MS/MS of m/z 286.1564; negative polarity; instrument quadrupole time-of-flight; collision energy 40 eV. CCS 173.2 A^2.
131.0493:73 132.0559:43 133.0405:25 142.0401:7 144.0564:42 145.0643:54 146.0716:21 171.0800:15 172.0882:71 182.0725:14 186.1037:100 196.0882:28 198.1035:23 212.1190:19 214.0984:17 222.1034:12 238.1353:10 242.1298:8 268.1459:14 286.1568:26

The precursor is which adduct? [M-H]-. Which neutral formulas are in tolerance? C8H23ClFN7O (0.0 ppm), C16H21N3O2 (+1.0 ppm), C13H22FN3O3 (-2.9 ppm), C10H23F2N3O4 (-6.9 ppm), C14H20F3N3 (+9.6 ppm); 14 CHNOPSFCl formulas within 10 ppm. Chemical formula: C16H21N3O2. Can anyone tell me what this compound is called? 4-(1H-1,3-benzodiazol-2-yl)-2-methyl-1,8-dioxa-4-azaspiro[5.5]undecane. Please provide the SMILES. CC1CN(c2nc3ccccc3[nH]2)CC2(CCCOC2)O1.
